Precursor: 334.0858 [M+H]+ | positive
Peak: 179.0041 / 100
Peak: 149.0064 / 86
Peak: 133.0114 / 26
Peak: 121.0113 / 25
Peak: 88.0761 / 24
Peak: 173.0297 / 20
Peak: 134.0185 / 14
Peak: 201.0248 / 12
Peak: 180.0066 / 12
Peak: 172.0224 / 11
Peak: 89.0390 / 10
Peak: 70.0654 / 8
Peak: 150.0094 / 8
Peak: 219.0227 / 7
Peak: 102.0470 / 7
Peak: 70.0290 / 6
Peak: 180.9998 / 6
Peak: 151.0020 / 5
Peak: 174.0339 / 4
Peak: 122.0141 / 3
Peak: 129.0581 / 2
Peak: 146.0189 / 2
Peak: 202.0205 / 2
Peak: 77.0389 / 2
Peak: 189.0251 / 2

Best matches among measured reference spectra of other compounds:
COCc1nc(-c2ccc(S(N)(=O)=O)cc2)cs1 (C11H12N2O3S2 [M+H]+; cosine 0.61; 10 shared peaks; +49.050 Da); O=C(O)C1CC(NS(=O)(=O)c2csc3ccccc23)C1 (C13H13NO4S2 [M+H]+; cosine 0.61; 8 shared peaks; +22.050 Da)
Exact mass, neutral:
333.0783
Determine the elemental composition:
C15H15N3O4S
Assign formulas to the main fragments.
219.0227 C10H7N2O2S+; 201.0248 C11H7NOS+; 179.0041 C8H5NO2S+; 173.0297 C10H7NS+; 172.0224 C10H6NS+; 88.0761 C4H10NO+; 70.0654 C4H8N+; 70.0290 C3H4NO+
SMILES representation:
c1(-c2ccc([N+](=O)[O-])cc2)csc(CC(=O)N2CCOCC2)n1
MS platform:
Bruker timsTOF Pro 2
Which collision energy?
60 eV
Collision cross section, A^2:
181.2
